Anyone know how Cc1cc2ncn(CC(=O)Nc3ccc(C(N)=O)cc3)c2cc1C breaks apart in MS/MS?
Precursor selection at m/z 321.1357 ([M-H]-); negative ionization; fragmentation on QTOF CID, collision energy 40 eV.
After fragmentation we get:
# over 30%
145.078 [C9H9N2-], 135.057 [C7H7N2O-], 185.073 [C11H9N2O-]
# 5 to 30%
92.052 [C6H6N-], 157.077 [C10H9N2-], 130.066 [C9H8N-], 159.093 [C10H11N2-], 161.035 [C8H5N2O2-], 117.046 [C7H5N2-]
# up to 5%
144.068 [C9H8N2-], 321.136 [C18H17N4O2-]
Collision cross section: 186.4
